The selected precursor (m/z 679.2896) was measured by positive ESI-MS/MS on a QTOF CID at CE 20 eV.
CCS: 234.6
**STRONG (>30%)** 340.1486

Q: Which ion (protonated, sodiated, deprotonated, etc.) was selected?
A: [2M+H]+
Q: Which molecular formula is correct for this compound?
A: C13H20F3N3O4
Q: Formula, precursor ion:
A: C26H41F6N6O8+
